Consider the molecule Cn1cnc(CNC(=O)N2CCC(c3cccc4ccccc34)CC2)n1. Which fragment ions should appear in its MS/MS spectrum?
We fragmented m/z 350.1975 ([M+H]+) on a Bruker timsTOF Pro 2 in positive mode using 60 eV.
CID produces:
strong (>30%): 96.0563 [C4H6N3+] 141.0706 [C11H9+] 165.0710 [C13H9+] 167.0861 [C13H11+]
medium (5-30%): 115.0550 152.0628 [C12H8+] 153.0707 [C12H9+] 178.0784 [C14H10+] 179.0864 [C14H11+] 180.0935 [C14H12+] 195.0692
weak (<5%): 127.0550 [C10H7+]
Collision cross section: 193.4
